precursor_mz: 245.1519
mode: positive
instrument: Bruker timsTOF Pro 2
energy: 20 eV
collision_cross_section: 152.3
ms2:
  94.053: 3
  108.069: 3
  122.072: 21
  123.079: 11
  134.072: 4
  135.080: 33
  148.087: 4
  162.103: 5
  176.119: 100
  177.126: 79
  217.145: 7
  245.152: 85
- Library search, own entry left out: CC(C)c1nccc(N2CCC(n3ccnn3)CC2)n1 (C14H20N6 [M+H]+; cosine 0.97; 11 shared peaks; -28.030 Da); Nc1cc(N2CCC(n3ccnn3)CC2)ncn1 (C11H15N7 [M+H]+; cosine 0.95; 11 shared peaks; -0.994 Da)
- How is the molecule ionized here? [M+H]+
- what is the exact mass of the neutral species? 244.1436
- Candidate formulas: C11H20F4O (-1.7 ppm), C14H19F3 (+3.0 ppm), C12H16N6 (+4.0 ppm), C6H18F2N6O2 (-5.4 ppm), C11H20N2O4 (+9.5 ppm); 9 CHNOPSFCl formulas within 10 ppm
- Which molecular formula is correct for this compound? C12H16N6
- Product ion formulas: 177.126 C10H15N3+, 176.119 C10H14N3+, 162.103 C9H12N3+, 148.087 C8H10N3+, 135.080 C7H9N3+, 134.072 C7H8N3+, 123.079 C6H9N3+, 122.072 C6H8N3+
- Proposed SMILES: c1(N2CCC(n3ccnn3)CC2)cc(C)ncn1
